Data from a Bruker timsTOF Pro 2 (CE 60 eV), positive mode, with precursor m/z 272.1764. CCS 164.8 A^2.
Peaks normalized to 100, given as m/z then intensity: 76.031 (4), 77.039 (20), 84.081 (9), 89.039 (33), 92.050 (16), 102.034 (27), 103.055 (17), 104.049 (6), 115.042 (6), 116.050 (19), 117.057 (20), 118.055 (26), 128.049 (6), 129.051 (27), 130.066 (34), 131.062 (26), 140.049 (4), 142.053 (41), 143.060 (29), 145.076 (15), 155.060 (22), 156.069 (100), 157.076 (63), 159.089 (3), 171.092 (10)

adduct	[M+H]+
neutral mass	271.1685
formula	C16H21N3O
precursor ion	C16H22N3O+
fragments	157.076 C10H9N2+; 156.069 C10H8N2+; 142.053 C9H6N2+
rdbe	8
name	2-[(3,3-dimethylmorpholin-4-yl)methyl]-3-methylquinoxaline
smiles	Cc1nc2ccccc2nc1CN1CCOCC1(C)C
